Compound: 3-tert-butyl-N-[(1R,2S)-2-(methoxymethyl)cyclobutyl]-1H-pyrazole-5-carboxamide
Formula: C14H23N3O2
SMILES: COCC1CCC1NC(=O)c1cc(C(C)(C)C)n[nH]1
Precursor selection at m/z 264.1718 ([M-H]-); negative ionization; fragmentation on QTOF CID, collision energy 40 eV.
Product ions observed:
M/Z | Abund
107.062 | 0.07
123.093 | 1.00
192.113 | 0.25
205.137 | 0.06
Collision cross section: 183.4
